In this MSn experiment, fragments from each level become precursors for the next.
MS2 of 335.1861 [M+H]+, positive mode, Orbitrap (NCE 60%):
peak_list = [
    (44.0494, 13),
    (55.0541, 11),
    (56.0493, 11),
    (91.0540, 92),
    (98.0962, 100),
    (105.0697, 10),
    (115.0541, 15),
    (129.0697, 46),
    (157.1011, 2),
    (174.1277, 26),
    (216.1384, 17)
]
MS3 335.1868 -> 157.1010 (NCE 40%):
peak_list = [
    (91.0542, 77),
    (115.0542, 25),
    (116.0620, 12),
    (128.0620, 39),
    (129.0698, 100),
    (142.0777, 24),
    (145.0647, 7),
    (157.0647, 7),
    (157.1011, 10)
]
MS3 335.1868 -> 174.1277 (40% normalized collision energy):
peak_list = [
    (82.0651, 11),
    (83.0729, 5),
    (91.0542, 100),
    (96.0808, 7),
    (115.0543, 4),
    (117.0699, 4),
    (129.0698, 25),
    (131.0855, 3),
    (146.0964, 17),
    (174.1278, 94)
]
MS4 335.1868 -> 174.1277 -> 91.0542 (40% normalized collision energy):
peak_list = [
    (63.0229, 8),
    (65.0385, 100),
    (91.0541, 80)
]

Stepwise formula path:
C20H23N4O+ -(C8H10N4O)-> C12H13+
C20H23N4O+ -(C8H7N3O)-> C12H16N+ -(C5H9N)-> C7H7+
formula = C20H22N4O
smiles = O=C(Cn1nnc2ccccc21)N1CCCCCC1c1ccccc1
